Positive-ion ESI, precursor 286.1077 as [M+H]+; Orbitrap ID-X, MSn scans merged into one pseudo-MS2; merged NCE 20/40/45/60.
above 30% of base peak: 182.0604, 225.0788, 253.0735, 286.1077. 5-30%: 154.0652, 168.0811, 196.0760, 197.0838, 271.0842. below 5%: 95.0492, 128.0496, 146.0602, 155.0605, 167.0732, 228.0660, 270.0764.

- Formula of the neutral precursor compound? C16H15NO4
- Top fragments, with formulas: 271.0842 C15H13NO4+; 270.0764 C15H12NO4+; 253.0735 C15H11NO3+; 225.0788 C14H11NO2+; 197.0838 C13H11NO+; 196.0760 C13H10NO+
- So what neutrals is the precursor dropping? CH3 (a methyl radical) to 271.0842
- What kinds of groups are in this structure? phenol, methoxy, benzene ring, pyridine
- Compound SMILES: COc1cc2c(c(OC)c1O)c(=O)c1ccccc1n2C
